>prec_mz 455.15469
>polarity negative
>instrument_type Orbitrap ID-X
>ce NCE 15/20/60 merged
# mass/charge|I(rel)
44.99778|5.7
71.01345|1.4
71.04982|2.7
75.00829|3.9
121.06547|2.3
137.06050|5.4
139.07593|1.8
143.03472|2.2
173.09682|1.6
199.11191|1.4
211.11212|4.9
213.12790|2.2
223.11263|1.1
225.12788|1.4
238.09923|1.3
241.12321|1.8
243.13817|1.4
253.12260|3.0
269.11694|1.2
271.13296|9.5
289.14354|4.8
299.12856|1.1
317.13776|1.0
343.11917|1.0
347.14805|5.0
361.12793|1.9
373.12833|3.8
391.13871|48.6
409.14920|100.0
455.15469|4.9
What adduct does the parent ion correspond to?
[M+HCOO]-
Empirical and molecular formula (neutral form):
C20H26O9
How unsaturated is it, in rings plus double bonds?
8
Which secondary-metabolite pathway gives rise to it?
Terpenoids / Triterpenoids
Q: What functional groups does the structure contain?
lactone; ketone; alcohol
Annotation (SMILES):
CC12C(O)C(=O)C=C(C)C1CC1OC(=O)C(O)C3(O)C4(C)OCC13C2C(O)C4O
Which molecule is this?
Bruceine D
Commonly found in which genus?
Brucea
